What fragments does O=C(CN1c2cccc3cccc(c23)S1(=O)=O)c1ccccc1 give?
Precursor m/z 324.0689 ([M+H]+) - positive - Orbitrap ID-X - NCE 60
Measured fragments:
mz,intensity
53.0383,4
77.0382,6
91.0538,12
95.0487,33
105.0330,100
140.0493,4
154.0647,6
185.0291,4
